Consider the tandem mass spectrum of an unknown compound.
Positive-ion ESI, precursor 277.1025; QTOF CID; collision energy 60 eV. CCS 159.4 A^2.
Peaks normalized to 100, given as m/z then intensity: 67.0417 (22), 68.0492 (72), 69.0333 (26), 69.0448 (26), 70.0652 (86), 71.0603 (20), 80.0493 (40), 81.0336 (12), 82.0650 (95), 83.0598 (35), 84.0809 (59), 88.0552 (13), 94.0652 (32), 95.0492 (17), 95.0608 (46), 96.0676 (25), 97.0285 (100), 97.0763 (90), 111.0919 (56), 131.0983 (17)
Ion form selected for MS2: [M+H]+
Determine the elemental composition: C11H17FN2O3S
SMILES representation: Cc1ccc(S(=O)(=O)N2CCNCC(C)(F)C2)o1
